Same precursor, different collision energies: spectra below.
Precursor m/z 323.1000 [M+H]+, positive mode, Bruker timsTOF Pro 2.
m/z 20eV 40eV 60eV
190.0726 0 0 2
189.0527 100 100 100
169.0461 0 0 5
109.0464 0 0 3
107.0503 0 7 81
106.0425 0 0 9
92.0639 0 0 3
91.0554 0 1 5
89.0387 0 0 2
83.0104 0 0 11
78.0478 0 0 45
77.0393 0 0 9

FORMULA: C16H13F3N2O2
SMILES: Cc1ccn(Cc2ccc(OCC(F)(F)F)cc2)c(=O)c1C#N
